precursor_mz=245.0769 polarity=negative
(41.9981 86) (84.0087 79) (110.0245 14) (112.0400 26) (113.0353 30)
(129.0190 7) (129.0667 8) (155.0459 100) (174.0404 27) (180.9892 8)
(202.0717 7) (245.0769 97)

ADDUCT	[M-H]-
NEUTRAL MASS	246.0852
FORMULA	C9H14N2O6
PRECURSOR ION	C9H13N2O6-
DIAGNOSTIC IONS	41.9981 = cyanate
CLASS	Organooxygen compounds / Carbohydrates and carbohydrate conjugates
NAME	5,6-Dihydrouridine
SMILES	O=C1CCN(C2OC(CO)C(O)C2O)C(=O)N1
INSTRUMENT	Orbitrap ID-X
COLLISION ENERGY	merged NCE 15/20/60
